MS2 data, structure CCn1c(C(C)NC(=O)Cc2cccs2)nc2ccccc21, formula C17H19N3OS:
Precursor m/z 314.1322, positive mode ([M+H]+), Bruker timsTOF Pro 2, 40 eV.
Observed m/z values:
#m/z,I(rel),Ion
92.0499,3,
97.0112,3,C5H5S+
119.0610,3,C7H7N2+
145.0766,43,C9H9N2+
147.0923,5,C9H11N2+
158.0845,7,C10H10N2+
173.1081,100,C11H13N2+
CCS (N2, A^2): 173.3
